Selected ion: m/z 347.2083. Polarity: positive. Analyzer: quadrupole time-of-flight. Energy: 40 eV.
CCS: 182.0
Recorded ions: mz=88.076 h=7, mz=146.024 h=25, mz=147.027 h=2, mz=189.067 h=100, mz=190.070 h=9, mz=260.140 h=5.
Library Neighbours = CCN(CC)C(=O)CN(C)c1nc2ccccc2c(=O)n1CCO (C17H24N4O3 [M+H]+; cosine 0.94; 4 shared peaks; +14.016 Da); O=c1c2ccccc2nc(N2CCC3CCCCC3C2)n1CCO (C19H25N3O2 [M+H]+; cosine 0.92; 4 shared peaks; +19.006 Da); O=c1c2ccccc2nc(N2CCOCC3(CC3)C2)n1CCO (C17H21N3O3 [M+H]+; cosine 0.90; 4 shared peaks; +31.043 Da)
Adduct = [M+H]+
Neutral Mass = 346.2005
Formula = C18H26N4O3
Precursor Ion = C18H27N4O3+
Fragments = 260.140 C14H18N3O2+; 189.067 C10H9N2O2+; 88.076 C4H10NO+
Smiles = CC1(C)CN(c2nc3ccccc3c(=O)n2CCO)CCN1CCO
